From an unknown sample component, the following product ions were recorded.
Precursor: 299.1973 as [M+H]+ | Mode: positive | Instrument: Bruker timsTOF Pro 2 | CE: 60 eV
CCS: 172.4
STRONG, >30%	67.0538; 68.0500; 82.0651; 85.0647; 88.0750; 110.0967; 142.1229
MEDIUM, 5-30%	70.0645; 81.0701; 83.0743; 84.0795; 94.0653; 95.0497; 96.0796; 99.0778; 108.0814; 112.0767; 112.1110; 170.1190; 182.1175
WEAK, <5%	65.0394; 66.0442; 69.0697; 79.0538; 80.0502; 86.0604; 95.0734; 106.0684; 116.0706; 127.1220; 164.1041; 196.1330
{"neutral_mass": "298.1893", "fragments": "142.1229 C8H16NO+; 110.0967 C7H12N+; 85.0647 C5H9O+; 82.0651 C5H8N+; 67.0538 C5H7+", "formula": "C15H26N2O4", "smiles": "C1CC(NC(=O)C2CCOCC2)CCN1C(C)C(=O)OC"}
